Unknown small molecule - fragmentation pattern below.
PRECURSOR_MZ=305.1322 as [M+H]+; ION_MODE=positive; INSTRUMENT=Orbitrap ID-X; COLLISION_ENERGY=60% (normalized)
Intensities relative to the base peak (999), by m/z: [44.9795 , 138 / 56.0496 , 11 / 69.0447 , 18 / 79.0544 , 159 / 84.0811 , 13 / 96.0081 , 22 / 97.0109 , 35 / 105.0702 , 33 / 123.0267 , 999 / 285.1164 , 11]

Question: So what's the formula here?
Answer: C16H20N2O2S
Question: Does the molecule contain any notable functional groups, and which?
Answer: alcohol, urea, benzene ring, thiophene
Question: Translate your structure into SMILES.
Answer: N(CCC(O)c1ccsc1)C(=O)NCCc1ccccc1
